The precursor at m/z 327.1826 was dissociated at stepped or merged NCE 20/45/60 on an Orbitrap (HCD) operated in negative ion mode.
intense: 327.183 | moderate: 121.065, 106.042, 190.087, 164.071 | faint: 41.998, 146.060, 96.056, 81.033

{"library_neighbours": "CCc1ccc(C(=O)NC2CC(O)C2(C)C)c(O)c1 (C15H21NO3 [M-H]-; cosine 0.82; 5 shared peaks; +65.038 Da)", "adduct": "[M-H]-", "neutral_mass": "328.1899", "formula": "C18H24N4O2", "fragments": "190.087 C11H12NO2-, 164.071 C9H10NO2-, 121.065 C8H9O-", "smiles": "c1(O)ccc(CC)cc1C(=O)NC1CCN(c2nccn2C)CC1"}
